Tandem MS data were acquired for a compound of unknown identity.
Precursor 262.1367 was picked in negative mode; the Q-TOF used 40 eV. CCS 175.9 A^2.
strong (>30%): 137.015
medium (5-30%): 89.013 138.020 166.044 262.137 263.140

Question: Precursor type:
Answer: [M-H]-
Question: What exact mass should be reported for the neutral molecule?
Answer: 263.1434
Question: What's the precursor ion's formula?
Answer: C14H17FN3O-
Question: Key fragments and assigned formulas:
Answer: 166.044 C7H5FN3O-; 137.015 C6H2FN2O-; 89.013 C5HN2-
Question: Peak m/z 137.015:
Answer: C6H2FN2O-
Question: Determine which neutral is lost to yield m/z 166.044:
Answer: C7H12
Question: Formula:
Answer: C14H18FN3O
Question: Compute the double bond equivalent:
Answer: 7
Question: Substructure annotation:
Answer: urea; pyridine; aryl fluoride
Question: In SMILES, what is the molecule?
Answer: O=C(Nc1ccc(F)nc1)N1CC2(CCCCC2)C1
